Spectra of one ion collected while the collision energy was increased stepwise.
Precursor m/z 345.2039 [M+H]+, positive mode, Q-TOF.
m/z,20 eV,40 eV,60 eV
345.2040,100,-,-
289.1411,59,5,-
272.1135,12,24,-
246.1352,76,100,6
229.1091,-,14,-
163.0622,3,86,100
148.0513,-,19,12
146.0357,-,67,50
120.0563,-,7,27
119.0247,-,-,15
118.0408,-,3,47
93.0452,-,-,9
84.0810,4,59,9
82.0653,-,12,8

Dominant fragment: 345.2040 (C17H25N6O2+) at low energy, 163.0622 (C7H7N4O+) at high energy.
FRAGMENTS: 289.1411 C13H17N6O2+, 272.1135 C13H14N5O2+, 246.1352 C12H16N5O+, 229.1091 C12H13N4O+, 163.0622 C7H7N4O+, 148.0513 C7H6N3O+, 146.0357 C7H4N3O+, 120.0563 C6H6N3+
FORMULA: C17H24N6O2
SMILES: C1CC(NC(=O)c2ccc3nncn3c2)CCN1C(=O)NC(C)(C)C
